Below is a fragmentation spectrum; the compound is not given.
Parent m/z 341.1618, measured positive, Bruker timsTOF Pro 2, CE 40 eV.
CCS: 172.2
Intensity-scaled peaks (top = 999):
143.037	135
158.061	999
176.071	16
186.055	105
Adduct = [M+H]+
Formula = C18H20N4O3
Groups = amide, methoxy, urea, benzene ring, pyridine, piperidine
Smiles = COc1nc(C(=O)N2CCC3C(C2)NC(=O)N3C)cc2ccccc12
